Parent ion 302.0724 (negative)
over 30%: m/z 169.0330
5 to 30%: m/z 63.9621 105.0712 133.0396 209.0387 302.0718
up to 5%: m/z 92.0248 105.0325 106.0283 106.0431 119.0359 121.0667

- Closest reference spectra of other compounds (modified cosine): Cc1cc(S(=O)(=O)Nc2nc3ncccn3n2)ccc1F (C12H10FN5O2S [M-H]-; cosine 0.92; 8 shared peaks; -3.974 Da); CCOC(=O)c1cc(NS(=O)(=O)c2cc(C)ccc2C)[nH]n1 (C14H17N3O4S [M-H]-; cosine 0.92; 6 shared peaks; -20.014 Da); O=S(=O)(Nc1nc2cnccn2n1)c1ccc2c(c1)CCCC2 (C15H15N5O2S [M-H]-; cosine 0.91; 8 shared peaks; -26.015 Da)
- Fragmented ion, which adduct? [M-H]-
- Candidate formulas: C9H16ClF2N3O4 (-0.2 ppm), C13H13N5O2S (+2.2 ppm), C16H15FNO2P (-9.1 ppm); 50 CHNOPSFCl formulas within 10 ppm
- Top-ranked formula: C13H13N5O2S
- Product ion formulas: 169.0330 C8H9O2S-; 119.0359 C5H3N4-; 105.0712 C8H9-; 63.9621 O2S-
- Structure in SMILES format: N(c1nc2ncccn2n1)S(=O)(=O)c1ccc(CC)cc1
- Which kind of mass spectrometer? Bruker timsTOF Pro 2
- Collision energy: 40 eV
- Collision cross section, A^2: 172.1
